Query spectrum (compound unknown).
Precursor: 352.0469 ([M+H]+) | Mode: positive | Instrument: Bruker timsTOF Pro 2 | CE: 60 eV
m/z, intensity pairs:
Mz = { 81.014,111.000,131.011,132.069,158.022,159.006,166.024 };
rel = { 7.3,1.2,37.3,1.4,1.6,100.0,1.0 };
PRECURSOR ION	C16H10ClF3N3O+
FRAGMENTS	159.006 C7H2F3O+; 131.011 C6H2F3+
FORMULA	C16H9ClF3N3O
RDBE	12
SMILES	O=C(Nc1ccnn1-c1ccc(Cl)cc1)c1c(F)cc(F)cc1F
NAME	N-[1-(4-chlorophenyl)-1H-pyrazol-5-yl]-2,4,6-trifluorobenzamide
